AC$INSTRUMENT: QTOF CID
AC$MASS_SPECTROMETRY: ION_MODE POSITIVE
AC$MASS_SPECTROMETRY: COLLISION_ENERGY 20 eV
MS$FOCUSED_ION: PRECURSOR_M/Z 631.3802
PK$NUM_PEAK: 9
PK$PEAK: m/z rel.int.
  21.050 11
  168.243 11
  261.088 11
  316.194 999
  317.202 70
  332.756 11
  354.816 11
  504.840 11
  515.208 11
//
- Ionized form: [2M+H]+
- Give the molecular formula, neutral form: C16H29NO3S
- Assign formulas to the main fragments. 316.194 C16H30NO3S+
- Index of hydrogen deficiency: 3
